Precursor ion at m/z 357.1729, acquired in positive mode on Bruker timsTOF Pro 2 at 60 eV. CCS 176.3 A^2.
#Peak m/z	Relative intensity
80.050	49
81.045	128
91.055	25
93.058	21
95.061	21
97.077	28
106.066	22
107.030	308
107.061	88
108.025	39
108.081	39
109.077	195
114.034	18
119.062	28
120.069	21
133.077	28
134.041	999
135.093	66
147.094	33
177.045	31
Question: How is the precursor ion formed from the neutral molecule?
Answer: [M+H]+
Question: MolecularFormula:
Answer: C19H21FN4O2
Question: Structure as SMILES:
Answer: N#Cc1ccc(CNC(=O)C2CCCOC2c2cnn(CC)c2)cc1F
